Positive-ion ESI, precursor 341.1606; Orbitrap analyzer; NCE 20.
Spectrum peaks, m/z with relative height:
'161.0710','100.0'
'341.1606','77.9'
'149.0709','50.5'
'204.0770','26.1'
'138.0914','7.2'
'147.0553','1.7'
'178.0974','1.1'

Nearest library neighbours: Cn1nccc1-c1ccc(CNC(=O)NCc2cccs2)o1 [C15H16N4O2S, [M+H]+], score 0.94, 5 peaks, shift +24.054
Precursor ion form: [M+H]+
Chemical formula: C18H20N4O3
Annotate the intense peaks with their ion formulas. 204.0770 C10H10N3O2+; 161.0710 C9H9N2O+; 149.0709 C8H9N2O+; 138.0914 C8H12NO+
Structural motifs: urea, benzene ring, furan, pyrazole
Canonical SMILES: CCOc1ccccc1NC(=O)NCc1ccc(-c2ccnn2C)o1
